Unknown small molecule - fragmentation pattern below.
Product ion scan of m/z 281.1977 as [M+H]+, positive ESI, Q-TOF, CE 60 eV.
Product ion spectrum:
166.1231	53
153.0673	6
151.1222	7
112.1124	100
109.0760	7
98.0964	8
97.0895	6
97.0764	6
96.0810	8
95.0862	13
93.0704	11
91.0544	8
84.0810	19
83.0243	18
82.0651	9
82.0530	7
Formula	C14H24N4O2
Groups	amide; primary amine; piperidine
Smiles	Cc1noc(CCCC(=O)N2CCCC(C)C2CN)n1
